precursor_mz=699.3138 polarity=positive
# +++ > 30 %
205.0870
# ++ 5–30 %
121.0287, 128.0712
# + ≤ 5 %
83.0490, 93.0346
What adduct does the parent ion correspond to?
[2M+H]+
Write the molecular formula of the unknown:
C18H23NO6
What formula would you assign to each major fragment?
205.0870 C12H13O3+; 128.0712 C6H10NO2+; 121.0287 C7H5O2+
Structural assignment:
O=C(O)CC1CN(C(=O)c2cccc(OCC3CCCO3)c2)CCO1
MS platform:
Bruker timsTOF Pro 2
CE:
60 eV
Collision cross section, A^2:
262.3
